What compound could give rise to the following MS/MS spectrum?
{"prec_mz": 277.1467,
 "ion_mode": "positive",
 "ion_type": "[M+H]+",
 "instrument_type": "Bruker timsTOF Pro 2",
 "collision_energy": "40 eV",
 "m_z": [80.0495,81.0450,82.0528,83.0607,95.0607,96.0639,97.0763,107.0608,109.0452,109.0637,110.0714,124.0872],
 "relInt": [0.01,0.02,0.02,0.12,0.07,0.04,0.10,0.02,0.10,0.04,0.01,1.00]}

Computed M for [M+H]+: 277.1467 - 1.0073 = 276.1394
17 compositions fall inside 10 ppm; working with C14H17FN4O (+2.8 ppm; RDBE 8).
Reading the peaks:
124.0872 C6H10N3+, loss of C8H8FNO
109.0452 C7H6F+, loss of C7H12N4O; fluorobenzyl
95.0607 C5H7N2+, loss of C9H11FN2O
83.0607 C4H7N2+, loss of C10H11FN2O
Structural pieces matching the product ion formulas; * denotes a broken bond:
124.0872 *C(C)Nc1cnn(C)c1
109.0452 *Cc1ccccc1F
83.0607 *c1cnn(C)c1
Best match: CC(Nc1cnn(C)c1)C(=O)NCc1ccccc1F [C14H17FN4O]
Isomers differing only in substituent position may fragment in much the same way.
